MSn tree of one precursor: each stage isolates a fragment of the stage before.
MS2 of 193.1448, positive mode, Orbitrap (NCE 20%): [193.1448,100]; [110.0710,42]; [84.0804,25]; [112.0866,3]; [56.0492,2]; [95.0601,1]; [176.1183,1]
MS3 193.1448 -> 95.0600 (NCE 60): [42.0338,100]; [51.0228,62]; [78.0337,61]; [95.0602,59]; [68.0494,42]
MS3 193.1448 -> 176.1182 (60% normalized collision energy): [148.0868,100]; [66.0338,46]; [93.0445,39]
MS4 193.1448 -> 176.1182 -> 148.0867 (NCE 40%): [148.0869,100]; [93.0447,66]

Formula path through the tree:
C10H17N4+ -(C5H10N2)-> C5H7N2+
C10H17N4+ -(H3N)-> C10H14N3+ -(C2H4)-> C8H10N3+
Question: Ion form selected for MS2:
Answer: [M+H]+
Question: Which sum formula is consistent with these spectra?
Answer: C10H16N4
Question: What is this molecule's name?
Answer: 6-methyl-N-(piperidin-4-yl)pyrimidin-4-amine
Question: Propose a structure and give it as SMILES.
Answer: Cc1cc(NC2CCNCC2)ncn1
